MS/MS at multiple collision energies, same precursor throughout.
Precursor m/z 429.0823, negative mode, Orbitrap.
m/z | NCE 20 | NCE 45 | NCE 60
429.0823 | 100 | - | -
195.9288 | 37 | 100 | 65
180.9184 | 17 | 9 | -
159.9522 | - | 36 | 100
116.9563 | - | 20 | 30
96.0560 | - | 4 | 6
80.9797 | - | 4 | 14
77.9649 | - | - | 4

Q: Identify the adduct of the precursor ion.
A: [M-H]-
Q: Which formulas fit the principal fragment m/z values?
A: 180.9184 C4H2ClO2S2-
Q: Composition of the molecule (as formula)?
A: C17H23ClN4O3S2
Q: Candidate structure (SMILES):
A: S(=O)(=O)(c1ccc(Cl)s1)N1CCC(C(=O)Nc2cc(C)nn2C(C)C)CC1
